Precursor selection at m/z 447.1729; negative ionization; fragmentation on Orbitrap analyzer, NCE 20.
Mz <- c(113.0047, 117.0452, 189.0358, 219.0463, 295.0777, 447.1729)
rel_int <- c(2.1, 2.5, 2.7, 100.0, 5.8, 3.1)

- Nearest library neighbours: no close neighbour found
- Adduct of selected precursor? [M-H]-
- Formula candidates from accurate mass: C17H36O9S2 (+0.2 ppm), C22H24N8OS (+1.8 ppm), C14H34ClN6O4PS (+3.0 ppm); 107 CHNOPSFCl formulas within 5 ppm
- Best-fit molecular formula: C22H24N8OS
- Can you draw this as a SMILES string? c1ccccc1-n1c(CCc2ccccc2O)nnc1SCc1nc(N)nc(N(C)C)n1
